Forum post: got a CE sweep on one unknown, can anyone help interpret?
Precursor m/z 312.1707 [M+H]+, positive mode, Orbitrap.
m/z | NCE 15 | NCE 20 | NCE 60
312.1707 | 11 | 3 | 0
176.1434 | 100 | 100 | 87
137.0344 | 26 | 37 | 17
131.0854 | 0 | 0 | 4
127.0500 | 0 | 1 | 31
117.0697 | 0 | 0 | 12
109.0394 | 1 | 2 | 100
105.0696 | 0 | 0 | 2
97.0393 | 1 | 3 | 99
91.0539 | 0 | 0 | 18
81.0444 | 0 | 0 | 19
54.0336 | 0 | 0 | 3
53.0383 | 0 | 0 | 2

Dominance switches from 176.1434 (C12H18N+) to 109.0394 (C5H5N2O+) across the collision energy range.
1. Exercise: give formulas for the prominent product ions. 176.1434 C12H18N+; 137.0344 C6H5N2O2+; 117.0697 C9H9+; 109.0394 C5H5N2O+; 97.0393 C4H5N2O+; 91.0539 C7H7+; 81.0444 C4H5N2+
2. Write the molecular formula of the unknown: C18H21N3O2
3. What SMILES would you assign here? O=C(Cn1ncccc1=O)N1CCC(Cc2ccccc2)CC1
